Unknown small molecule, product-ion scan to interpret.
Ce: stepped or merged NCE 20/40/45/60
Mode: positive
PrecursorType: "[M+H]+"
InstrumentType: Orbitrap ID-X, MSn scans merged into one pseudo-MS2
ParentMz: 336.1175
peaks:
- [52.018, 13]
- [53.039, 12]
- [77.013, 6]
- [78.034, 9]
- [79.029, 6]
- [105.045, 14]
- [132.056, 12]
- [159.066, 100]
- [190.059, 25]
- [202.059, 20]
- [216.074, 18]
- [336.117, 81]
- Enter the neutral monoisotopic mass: 335.1106
- Identify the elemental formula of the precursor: C14H13F3N7+
- Annotate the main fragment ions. 216.074 C9H9F3N3+; 202.059 C8H7F3N3+; 190.059 C7H7F3N3+; 159.066 C8H7N4+; 105.045 C6H5N2+
- Composition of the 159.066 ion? C8H7N4+
- If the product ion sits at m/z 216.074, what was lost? C5H4N4
- Formula: C14H12F3N7
- Unsaturation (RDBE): 11
- What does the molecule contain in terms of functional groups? nitrile, pyrimidine, trifluoromethyl
- Annotation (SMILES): CN(c1nccc(C(F)(F)F)n1)C1CN(c2nccnc2C#N)C1
